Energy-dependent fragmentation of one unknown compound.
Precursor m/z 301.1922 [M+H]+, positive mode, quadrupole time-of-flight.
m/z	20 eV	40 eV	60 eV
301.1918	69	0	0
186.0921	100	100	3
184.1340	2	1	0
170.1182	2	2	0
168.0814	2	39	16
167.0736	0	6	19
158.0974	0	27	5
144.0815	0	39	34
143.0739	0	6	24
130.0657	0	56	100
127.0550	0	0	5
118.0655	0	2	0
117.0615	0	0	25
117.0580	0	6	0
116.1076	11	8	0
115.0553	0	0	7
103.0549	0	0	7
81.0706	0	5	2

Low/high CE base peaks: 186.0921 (C12H12NO+) / 130.0657 (C9H8N+).
Question: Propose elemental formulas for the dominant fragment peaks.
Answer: 186.0921 C12H12NO+, 168.0814 C12H10N+, 167.0736 C12H9N+, 158.0974 C11H12N+, 144.0815 C10H10N+, 143.0739 C10H9N+, 130.0657 C9H8N+, 116.1076 C6H14NO+
Question: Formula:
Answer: C18H24N2O2
Question: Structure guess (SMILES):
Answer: O=C(CCCc1c[nH]c2ccccc12)NCC1CCCOC1
Question: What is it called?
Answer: 4-(1H-indol-3-yl)-N-[(oxan-3-yl)methyl]butanamide
